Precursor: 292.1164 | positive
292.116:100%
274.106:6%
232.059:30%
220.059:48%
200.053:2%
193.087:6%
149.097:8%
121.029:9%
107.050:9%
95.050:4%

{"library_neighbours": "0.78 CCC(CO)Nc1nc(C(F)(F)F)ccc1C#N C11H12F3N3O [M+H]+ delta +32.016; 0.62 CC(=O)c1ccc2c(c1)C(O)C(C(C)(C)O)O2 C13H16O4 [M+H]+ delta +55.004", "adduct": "[M+H]+", "neutral_mass": "291.1082", "formula": "C13H16F3NO3", "fragments": "232.059 C10H9F3NO2+, 220.059 C9H9F3NO2+, 193.087 C11H13O3+", "groups": "amide; alcohol; benzene ring; trifluoromethyl", "smiles": "CCC(O)COc1ccc(C(=O)NCC(F)(F)F)cc1", "instrument": "Bruker timsTOF Pro 2", "collision_energy": "20 eV", "ccs": "167.8"}
